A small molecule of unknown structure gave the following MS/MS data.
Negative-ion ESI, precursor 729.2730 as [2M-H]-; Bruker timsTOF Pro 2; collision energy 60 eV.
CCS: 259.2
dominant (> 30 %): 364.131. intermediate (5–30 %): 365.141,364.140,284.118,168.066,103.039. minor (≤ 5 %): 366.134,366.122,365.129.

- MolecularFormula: C19H24ClNO4
- Deduced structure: O=C(O)C1CCC(NC(=O)C2(c3ccccc3Cl)CCOCC2)CC1
